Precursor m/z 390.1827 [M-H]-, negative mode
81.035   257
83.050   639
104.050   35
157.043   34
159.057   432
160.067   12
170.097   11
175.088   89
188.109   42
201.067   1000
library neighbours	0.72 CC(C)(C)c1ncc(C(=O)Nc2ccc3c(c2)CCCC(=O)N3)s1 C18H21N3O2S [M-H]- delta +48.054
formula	C23H25N3O3
precursor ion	C23H24N3O3-
groups	amide; lactam; benzene ring
smiles	O=C1CCCc2cc(NC(=O)C(c3ccccc3)N3CCCCC3=O)ccc2N1
instrument	Bruker timsTOF Pro 2
collision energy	40 eV
ccs	205.9
